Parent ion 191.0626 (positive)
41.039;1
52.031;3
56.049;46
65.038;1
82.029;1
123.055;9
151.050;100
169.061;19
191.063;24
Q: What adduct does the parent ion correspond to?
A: [M+H]+
Q: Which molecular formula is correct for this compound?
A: C7H8F2N2O2
Q: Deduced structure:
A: Cc1c(C(=O)O)c(C(F)F)nn1C
Q: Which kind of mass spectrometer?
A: Orbitrap ID-X, MSn scans merged into one pseudo-MS2
Q: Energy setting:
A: NCE 20/30/40/60 merged
